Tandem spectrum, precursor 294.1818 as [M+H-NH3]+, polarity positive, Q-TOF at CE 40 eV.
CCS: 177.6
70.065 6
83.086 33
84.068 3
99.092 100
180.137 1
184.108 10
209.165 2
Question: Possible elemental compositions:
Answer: C15H26N4O3 (+1.9 ppm), C13H28F2N4S (+2.6 ppm), C13H31N2O4P (-3.5 ppm), C10H27ClN8O (+4.6 ppm); 14 CHNOPSFCl formulas within 10 ppm
Question: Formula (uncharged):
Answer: C15H26N4O3
Question: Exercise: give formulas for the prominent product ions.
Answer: 184.108 C8H14N3O2+, 99.092 C5H11N2+, 83.086 C6H11+
Question: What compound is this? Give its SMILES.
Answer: C(=O)(CC1CCCC1)N1CCN(CCC(=O)NC(N)=O)CC1
